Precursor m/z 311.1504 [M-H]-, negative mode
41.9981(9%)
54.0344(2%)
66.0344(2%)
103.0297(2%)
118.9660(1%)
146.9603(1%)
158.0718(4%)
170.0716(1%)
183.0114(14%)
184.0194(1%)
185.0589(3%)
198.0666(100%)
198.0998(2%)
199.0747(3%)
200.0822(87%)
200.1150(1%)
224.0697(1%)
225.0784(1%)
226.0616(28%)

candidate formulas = C9H24N6O4S (-1.0 ppm), C17H20N4O2 (-3.0 ppm), C10H25N4O5P (+4.5 ppm); 16 CHNOPSFCl formulas within 5 ppm
formula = C17H20N4O2
fragments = 226.0616 C12H8N3O2-; 200.0822 C11H10N3O-; 199.0747 C11H9N3O-; 198.0666 C11H8N3O-; 185.0589 C10H7N3O-; 158.0718 C9H8N3-; 41.9981 CNO-
smiles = Cc1nc(-c2cccnc2)[nH]c(=O)c1CC(=O)NC(C)C1CC1
instrument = Orbitrap ID-X
collision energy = NCE 60%
